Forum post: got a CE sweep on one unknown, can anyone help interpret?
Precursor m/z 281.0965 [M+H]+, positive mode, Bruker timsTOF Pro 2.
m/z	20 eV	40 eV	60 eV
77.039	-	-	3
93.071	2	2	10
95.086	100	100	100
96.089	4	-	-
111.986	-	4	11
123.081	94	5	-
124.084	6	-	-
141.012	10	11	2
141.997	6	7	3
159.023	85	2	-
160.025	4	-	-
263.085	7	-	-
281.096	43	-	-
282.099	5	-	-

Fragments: 141.012 C5H5N2OS+; 123.081 C8H11O+; 111.986 C4H2NOS+; 95.086 C7H11+
Formula: C13H16N2O3S
Smiles: O=C(O)c1csc(CNC(=O)C2CC3CCC2C3)n1
